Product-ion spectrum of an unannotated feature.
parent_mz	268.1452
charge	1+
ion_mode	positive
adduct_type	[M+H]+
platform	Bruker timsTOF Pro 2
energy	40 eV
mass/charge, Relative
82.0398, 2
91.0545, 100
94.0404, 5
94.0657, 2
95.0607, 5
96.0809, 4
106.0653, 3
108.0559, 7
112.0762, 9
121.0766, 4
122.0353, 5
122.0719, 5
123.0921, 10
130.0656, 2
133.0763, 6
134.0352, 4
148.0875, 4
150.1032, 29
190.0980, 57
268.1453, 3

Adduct [M+H]+ -> M = 268.1452 - 1.0073 = 267.1379 Da
12 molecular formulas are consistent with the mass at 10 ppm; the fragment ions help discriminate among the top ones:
C13H18FN3O2 -1.4 ppm, 100%
C16H17N3O +2.9 ppm, 100%
C13H21N3OS -9.8 ppm, 100%
Tied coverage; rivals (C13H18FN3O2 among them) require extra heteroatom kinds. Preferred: C16H17N3O, +2.9 ppm, RDBE 10.
Major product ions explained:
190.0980 C10H12N3O+, loss of benzene (C6H6)
150.1032 C8H12N3+, loss of C8H6O
133.0763 C8H9N2+, loss of C8H9NO
123.0921 C7H11N2+, loss of C9H7NO
108.0559 C5H6N3+, loss of C11H12O
94.0404 C4H4N3+, loss of C12H14O
91.0545 C7H7+, loss of C9H11N3O; benzyl/tropylium
Portions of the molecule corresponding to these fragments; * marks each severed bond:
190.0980 *Cc1nc(C#N)c(N2CCCCC2)o1
91.0545 *Cc1ccccc1
Candidate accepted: N#Cc1nc(Cc2ccccc2)oc1N1CCCCC1, C16H17N3O.
